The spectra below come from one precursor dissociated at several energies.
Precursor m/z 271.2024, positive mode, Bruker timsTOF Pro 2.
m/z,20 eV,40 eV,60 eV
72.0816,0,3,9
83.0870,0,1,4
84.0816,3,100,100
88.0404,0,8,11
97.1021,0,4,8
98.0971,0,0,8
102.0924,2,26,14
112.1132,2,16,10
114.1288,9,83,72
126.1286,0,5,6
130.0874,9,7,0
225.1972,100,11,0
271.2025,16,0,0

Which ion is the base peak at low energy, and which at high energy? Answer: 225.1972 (C13H25N2O+) and 84.0816 (C5H10N+), respectively.
Adduct	[M+H]+
Formula	C14H26N2O3
Smiles	CC1CC(C)CN(C(=O)CNC(CCC)C(=O)O)C1
